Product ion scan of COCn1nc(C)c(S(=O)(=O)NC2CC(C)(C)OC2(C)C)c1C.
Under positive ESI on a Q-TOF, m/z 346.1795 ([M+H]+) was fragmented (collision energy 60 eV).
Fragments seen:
77.0391: 969
79.0551: 914
107.0610: 936
108.0689: 808
123.0553: 701
143.0281: 555
155.0287: 987
159.0232: 1000
